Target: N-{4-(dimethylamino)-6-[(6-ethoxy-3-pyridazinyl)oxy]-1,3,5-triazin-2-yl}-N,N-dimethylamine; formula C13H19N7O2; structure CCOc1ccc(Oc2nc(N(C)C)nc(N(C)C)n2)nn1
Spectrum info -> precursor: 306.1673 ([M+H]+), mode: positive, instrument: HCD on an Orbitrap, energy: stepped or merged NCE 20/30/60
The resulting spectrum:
major, >30% at m/z 96.0554	261.1093 [C11H13N6O2+]	306.1673 [C13H20N7O2+].
moderate, 5-30% at m/z 72.0442	165.0771 [C7H9N4O+]	184.1193 [C7H14N5O+]	193.1083.
minor, <5% at m/z 166.1087 [C7H12N5+]	190.0723 [C8H8N5O+]	278.1361 [C11H16N7O2+].
